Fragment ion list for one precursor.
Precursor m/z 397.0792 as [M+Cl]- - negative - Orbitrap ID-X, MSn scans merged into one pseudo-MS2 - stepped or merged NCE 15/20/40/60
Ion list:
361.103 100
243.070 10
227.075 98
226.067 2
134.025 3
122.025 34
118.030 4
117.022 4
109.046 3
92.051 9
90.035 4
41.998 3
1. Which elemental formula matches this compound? C18H19FN2O3S
2. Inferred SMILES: Cc1cc(C(=O)Nc2ccc(S(=O)(=O)N3CCCC3)cc2)ccc1F
